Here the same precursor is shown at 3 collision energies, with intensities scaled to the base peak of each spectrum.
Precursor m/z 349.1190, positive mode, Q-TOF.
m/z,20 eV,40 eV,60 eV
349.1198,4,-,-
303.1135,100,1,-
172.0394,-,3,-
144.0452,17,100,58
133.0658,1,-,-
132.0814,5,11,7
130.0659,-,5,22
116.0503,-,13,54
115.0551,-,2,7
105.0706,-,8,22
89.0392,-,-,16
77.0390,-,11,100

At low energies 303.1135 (C19H15N2O2+) dominates the spectrum; 77.0390 (C6H5+) does so at high energies.
1. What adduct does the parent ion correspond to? [M+H]+
2. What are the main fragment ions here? 303.1135 C19H15N2O2+; 144.0452 C9H6NO+; 132.0814 C9H10N+; 130.0659 C9H8N+; 116.0503 C8H6N+; 105.0706 C8H9+; 89.0392 C7H5+; 77.0390 C6H5+
3. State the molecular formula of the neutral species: C20H16N2O4
4. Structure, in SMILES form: O=C(O)C1Cc2ccccc2CN1C(=O)c1cc(-c2ccccc2)no1
